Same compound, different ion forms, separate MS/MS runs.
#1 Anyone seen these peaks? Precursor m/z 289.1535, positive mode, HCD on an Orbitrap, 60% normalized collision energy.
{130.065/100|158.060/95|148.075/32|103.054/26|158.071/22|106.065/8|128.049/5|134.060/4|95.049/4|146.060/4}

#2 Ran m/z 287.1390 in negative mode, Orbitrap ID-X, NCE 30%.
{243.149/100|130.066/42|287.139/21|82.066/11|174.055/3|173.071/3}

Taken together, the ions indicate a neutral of 288.1462 from 289.1535 as [M+H]+, 288.1463 from 287.1390 as [M-H]-.
1. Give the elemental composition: C16H20N2O3
2. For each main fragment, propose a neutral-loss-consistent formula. from the [M+H]+ precursor, 158.060 C10H8NO+, 146.060 C9H8NO+, 130.065 C9H8N+, 128.049 C9H6N+, 95.049 C6H7O+
3. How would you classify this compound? Organic acids and derivatives / Carboxylic acids and derivatives
4. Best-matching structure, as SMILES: CC(C)CC(NC(=O)c1ccc2ccn(C)c2c1)C(=O)O
